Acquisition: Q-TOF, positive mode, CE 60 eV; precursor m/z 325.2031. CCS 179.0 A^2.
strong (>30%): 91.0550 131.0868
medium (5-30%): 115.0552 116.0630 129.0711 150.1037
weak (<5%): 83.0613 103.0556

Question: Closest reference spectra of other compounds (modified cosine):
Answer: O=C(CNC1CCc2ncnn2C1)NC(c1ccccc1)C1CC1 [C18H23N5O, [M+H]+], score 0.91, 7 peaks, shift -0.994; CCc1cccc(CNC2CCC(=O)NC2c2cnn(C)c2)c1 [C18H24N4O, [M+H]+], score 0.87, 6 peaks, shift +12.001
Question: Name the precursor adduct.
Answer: [M+H]+
Question: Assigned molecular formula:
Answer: C19H24N4O
Question: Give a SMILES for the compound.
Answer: c1ccc2c(c1)C(C(=O)NC1CCCn3nc(CC)nc31)CCC2
